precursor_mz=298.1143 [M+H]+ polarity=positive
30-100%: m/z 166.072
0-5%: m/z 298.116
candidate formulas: C11H15N5O5 (-1.0 ppm), C14H20ClN3S (+1.3 ppm), C17H13F2N3 (-2.5 ppm), C6H15F4N5O4 (+3.4 ppm), C10H19NO9 (+3.5 ppm); 17 CHNOPSFCl formulas within 5 ppm
formula: C11H15N5O5
fragments: 166.072 C6H8N5O+
neutral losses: C5H8O4 (an anhydropentose) to 166.072
rdbe: 7
class: Purine nucleosides
np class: Carbohydrates / Nucleosides
smiles: O(C)c1nc(N)c2ncn(C3OC(CO)C(O)C3O)c2n1
name: Spongosine
reported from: Vibrio harveyi
instrument: Orbitrap ID-X
collision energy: 30% (normalized)
